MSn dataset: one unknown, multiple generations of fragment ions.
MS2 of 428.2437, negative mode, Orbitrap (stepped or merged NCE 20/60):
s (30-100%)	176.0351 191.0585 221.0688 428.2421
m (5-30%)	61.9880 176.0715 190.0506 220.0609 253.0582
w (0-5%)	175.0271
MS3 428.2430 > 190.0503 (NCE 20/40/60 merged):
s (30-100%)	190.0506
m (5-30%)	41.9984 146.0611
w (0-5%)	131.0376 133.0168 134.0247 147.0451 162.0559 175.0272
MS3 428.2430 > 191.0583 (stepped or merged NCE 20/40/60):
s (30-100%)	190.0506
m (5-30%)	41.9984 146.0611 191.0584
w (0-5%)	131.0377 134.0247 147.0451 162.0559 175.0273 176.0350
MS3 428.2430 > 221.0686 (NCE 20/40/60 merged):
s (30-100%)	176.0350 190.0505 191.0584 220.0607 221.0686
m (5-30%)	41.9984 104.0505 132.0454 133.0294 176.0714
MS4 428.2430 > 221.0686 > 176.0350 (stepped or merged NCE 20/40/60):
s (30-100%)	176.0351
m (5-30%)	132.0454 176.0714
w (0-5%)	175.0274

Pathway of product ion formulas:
C25H34NO5- -(C15H26O2)-> C10H8NO3-
C25H34NO5- -(C15H25O2)-> C10H9NO3-
C25H34NO5- -(C14H23O)-> C11H11NO4- -(C2H5O)-> C9H6NO3-
Adduct:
[M-H]-
Suggest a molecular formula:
C25H35NO5
Class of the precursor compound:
Isoindolines
Record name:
Stachybotramide
Report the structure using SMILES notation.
CC1CCC2C(C)(C)C(O)CCC2(C)C12Cc1c(O)cc3c(c1O2)CN(CCO)C3=O
